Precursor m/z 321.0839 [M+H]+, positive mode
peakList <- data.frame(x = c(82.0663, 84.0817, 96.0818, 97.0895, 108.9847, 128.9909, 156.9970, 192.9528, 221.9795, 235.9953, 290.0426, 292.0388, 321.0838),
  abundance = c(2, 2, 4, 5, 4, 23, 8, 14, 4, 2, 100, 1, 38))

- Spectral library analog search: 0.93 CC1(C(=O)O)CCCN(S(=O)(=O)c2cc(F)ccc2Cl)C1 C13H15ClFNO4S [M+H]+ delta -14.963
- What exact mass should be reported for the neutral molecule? 320.0762
- Candidate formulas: C13H18ClFN2O2S (+1.5 ppm), C12H13N6O3P (-6.4 ppm), C9H14ClFN8S (+9.9 ppm); 81 CHNOPSFCl formulas within 10 ppm
- Proposed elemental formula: C13H18ClFN2O2S
- Best-matching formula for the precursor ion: C13H19ClFN2O2S+
- For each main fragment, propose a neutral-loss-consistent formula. 290.0426 C12H14ClFNO2S+; 192.9528 C6H3ClFO2S+; 128.9909 C6H3ClF+; 97.0895 C6H11N+; 96.0818 C6H10N+
- Rings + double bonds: 5
- In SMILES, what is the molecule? CNCC1CCN(S(=O)(=O)c2cc(F)ccc2Cl)CC1
- Instrument: Bruker timsTOF Pro 2
- Which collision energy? 20/40/60 eV combined
- Collision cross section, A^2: 166.1
